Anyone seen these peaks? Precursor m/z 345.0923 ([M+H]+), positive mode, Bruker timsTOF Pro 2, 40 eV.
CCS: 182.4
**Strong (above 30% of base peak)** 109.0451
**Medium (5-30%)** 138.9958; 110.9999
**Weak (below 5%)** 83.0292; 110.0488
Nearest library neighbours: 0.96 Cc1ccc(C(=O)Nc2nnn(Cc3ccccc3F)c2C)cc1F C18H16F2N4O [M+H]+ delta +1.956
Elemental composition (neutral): C17H14ClFN4O
Degree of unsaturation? 12
Please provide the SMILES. Cc1c(NC(=O)c2cccc(Cl)c2)nnn1Cc1ccccc1F
